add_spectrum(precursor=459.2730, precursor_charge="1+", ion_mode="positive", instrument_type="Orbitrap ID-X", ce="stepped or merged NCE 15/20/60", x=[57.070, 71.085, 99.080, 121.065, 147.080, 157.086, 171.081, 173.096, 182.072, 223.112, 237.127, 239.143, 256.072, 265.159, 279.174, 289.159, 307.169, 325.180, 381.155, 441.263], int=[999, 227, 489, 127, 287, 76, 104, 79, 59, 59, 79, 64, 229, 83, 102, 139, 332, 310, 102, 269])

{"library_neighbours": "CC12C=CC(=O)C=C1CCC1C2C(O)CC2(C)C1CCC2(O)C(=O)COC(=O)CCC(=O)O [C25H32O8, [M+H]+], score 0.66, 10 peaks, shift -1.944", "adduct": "[M+H]+", "formula": "C27H38O6", "precursor_ion": "C27H39O6+", "fragments": "441.263 C27H37O5+, 325.180 C21H25O3+, 307.169 C21H23O2+, 289.159 C21H21O+, 147.080 C10H11O+, 99.080 C6H11O+, 71.085 C5H11+, 57.070 C4H9+"}
